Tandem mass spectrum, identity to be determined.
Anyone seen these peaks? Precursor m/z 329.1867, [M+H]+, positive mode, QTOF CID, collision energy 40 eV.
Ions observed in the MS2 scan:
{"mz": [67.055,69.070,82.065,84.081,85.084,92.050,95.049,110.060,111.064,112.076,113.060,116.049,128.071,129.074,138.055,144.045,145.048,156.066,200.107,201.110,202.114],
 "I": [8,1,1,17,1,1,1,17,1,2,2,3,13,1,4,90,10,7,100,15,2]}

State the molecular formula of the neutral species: C19H24N2O3
SMILES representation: CC(C)Cn1cc(C(=O)N2CCC(C(=O)O)CC2)c2ccccc21
